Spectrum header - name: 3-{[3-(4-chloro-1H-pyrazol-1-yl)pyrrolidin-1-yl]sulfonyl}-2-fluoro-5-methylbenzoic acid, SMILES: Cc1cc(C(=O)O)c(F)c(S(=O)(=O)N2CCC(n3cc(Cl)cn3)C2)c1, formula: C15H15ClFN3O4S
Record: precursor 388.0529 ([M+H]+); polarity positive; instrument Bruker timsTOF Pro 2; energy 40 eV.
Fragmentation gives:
(68.050,6),
(69.058,3),
(77.040,18),
(97.045,90),
(103.007,25),
(105.034,27),
(109.044,4),
(125.040,20),
(133.029,8),
(137.041,13),
(153.035,41),
(169.030,24),
(173.007,4),
(181.042,58),
(201.002,6),
(216.997,100),
(286.054,14)
